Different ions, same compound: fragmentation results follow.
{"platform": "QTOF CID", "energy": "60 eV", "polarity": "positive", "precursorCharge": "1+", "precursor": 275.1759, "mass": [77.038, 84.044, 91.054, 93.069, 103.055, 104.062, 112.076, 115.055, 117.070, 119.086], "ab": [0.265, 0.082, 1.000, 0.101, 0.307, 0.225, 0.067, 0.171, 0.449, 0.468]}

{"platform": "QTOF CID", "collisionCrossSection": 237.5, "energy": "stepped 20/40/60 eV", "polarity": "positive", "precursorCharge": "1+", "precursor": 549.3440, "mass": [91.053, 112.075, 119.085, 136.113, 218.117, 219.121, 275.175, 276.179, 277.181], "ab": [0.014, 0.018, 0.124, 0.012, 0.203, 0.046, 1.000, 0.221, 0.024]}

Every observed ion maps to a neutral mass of 274.1686 from 275.1759 as [M+H]+, 274.1684 from 549.3440 as [2M+H]+.
{"formula": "C16H22N2O2", "fragments": "from the [M+H]+ precursor, 119.086 C9H11+; 117.070 C9H9+; 103.055 C8H7+; 91.054 C7H7+; 77.038 C6H5+", "smiles": "CCN1CC(C(=O)NCCc2cccc(C)c2)CC1=O"}
